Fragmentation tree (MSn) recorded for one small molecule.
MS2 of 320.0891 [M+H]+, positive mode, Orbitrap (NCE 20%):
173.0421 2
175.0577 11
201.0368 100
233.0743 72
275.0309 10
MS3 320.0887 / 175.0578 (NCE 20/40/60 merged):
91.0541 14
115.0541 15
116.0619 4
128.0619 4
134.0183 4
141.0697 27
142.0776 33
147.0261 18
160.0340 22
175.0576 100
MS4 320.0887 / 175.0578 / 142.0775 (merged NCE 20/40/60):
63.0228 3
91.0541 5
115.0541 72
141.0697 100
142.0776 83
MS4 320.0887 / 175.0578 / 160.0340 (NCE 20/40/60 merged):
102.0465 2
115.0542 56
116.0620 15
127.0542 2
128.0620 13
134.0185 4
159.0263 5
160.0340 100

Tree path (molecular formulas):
C15H18N3OS2+, minus C4H7N3OS gives C11H11S+, minus HS gives C11H10+
C15H18N3OS2+, minus C4H7N3OS gives C11H11S+, minus CH3 gives C10H8S+
Question: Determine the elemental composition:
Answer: C15H17N3OS2
Question: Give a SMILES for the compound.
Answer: CCNC(=S)NNC(=O)c1csc(C)c1-c1ccccc1
